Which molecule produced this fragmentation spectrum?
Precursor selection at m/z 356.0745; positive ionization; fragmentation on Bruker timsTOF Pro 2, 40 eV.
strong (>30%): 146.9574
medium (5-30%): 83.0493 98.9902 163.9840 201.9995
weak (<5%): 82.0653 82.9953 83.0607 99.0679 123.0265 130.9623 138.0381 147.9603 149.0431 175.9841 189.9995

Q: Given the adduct [M+H]+, what is the neutral mass? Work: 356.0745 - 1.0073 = 355.0672 Da.
Only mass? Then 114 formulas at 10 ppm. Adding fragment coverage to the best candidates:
C9H18ClF3N3O4P -0.9 ppm, 100%
C10H16F2N5O3PS -2.1 ppm, 100%
C14H17N3O4S2 +3.3 ppm, 98%
Coverage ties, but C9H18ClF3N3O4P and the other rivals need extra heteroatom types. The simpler C14H17N3O4S2 is right (+3.3 ppm; RDBE 8).
With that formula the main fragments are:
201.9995 C7H8NO2S2+, loss of C7H10N2O2
163.9840 C4H6NO2S2+, loss of C10H12N2O2
146.9574 C4H3O2S2+, loss of C10H15N3O2
83.0493 C5H7O+, loss of C9H11N3O3S2
82.0653 C5H8N+, loss of C9H10N2O4S2
Which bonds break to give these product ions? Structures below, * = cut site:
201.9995 *CC(*)CNS(=O)(=O)c1cccs1
163.9840 *NS(=O)(=O)c1cccs1
146.9574 *S(=O)(=O)c1cccs1
83.0493 *CC1CCC(*)O1
The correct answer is N-{[(2R,5S)-5-(3-cyclopropyl-1,2,4-oxadiazol-5-yl)oxolan-2-yl]methyl}thiophene-2-sulfonamide, C14H17N3O4S2, SMILES O=S(=O)(NCC1CCC(c2nc(C3CC3)no2)O1)c1cccs1.
